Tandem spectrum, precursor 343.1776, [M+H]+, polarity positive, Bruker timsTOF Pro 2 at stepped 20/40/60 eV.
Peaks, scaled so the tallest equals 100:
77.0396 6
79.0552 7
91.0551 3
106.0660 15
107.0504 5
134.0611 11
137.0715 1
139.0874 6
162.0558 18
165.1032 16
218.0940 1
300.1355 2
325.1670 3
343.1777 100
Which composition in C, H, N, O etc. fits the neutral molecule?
C18H22N4O3
Connectivity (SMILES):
Cc1nnc(C2CCCN(C(=O)c3cc(C4CC4)[nH]c(=O)c3)C2C)o1
